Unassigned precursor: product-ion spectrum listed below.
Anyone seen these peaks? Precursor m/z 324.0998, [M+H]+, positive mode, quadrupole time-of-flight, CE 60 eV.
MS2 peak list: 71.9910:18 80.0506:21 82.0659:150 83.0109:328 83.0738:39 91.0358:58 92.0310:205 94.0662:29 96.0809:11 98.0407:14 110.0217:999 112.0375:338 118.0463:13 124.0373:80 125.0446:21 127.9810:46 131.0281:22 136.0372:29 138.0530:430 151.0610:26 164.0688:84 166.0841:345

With [M+H]+ as the ion type, we get M = 324.0998 - 1.0073 = 323.0925.
Mass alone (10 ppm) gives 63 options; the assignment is C12H16F3N3O2S, error +3.1 ppm, RDBE 5.
Formulas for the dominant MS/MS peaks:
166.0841 C7H11F3N+, loss of C5H6N2O2S
138.0530 C5H7F3N+, loss of C7H10N2O2S
112.0375 C3H5F3N+, loss of C9H12N2O2S
110.0217 C3H3F3N+, loss of C9H14N2O2S
92.0310 C3H4F2N+, loss of C9H13FN2O2S
83.0109 C2H2F3+, loss of C10H15N3O2S
82.0659 C5H8N+, loss of C7H9F3N2O2S
The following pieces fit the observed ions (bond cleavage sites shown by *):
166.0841 *C1CCN(CC(F)(F)F)CC1
83.0109 *CC(F)(F)F
82.0659 *C1CCN(*)CC1
Solution: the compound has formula C12H16F3N3O2S and SMILES CN(C(=O)c1csc(=O)[nH]1)C1CCN(CC(F)(F)F)CC1.
